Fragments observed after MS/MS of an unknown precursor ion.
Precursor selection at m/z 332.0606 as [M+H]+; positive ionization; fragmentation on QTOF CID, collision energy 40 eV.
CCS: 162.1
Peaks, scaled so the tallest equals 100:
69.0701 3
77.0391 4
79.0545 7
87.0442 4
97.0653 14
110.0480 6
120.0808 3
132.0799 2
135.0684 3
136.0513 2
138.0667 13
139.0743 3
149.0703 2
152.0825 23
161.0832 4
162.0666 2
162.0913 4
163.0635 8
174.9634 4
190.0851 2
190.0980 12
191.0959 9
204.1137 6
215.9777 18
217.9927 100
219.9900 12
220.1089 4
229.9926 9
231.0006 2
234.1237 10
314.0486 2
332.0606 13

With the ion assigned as [M+H]+, the free molecule has mass 332.0606 - 1.0073 = 331.0533.
Elemental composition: C12H18BrN3O3, +0.5 ppm, RDBE 5.
Reading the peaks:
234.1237 C12H16N3O2+, loss of BrH3O
217.9927 C6H9BrN3O+, loss of C6H10O2
215.9777 C6H7BrN3O+, loss of C6H12O2
190.0980 C10H12N3O+, loss of C2H7BrO2
152.0825 C7H10N3O+, loss of C5H9BrO2
138.0667 C6H8N3O+, loss of C6H11BrO2
97.0653 C6H9O+, loss of C6H10BrN3O2
Annotation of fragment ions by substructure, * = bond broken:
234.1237 *c1c(N(C)CC2(*)CCOCC2)cnn(C)c1=O
217.9927 *N(C)c1cnn(C)c(=O)c1Br
215.9777 *N(C)c1cnn(C)c(=O)c1Br
152.0825 *CN(C)c1cnn(C)c(=O)c1*
So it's CN(CC1(O)CCOCC1)c1cnn(C)c(=O)c1Br, which fits C12H18BrN3O3.
